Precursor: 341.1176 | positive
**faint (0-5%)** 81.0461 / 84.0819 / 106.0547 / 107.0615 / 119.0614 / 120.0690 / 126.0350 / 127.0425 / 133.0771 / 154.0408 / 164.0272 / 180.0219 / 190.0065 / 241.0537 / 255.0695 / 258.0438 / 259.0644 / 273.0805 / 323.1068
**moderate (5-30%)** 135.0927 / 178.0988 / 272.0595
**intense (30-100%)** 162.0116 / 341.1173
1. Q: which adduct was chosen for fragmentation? [M+H]+
2. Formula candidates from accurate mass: C18H17ClN4O (+3.6 ppm), C12H21F5O3S (-8.3 ppm), C12H22ClFN4O2S (-9.6 ppm); 81 CHNOPSFCl formulas within 10 ppm
3. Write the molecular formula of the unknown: C18H17ClN4O
4. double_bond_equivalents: 12
5. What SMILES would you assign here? O=C(c1cc(Cl)c2ccccc2n1)N1CCCCC1c1ncc[nH]1
6. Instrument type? Bruker timsTOF Pro 2
7. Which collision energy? 20/40/60 eV combined
